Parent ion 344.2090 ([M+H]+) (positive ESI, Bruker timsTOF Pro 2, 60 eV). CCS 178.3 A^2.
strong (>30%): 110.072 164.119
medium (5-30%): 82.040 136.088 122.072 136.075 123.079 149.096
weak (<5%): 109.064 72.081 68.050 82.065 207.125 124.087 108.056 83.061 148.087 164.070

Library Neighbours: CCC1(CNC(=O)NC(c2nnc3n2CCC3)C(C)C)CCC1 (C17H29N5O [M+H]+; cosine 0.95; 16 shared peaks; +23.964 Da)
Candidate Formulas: C18H25N5O2 (+2.6 ppm), C18H33NOS2 (+4.0 ppm), C13H23F2N9 (-7.9 ppm); 28 CHNOPSFCl formulas within 10 ppm
Formula: C18H25N5O2
Precursor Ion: C18H26N5O2+
Fragments: 164.119 C9H14N3+; 110.072 C5H8N3+; 82.040 C3H4N3+
Rdbe: 9
Smiles: CC(C)C(NC(=O)NCCOc1ccccc1)c1nnc2n1CCC2
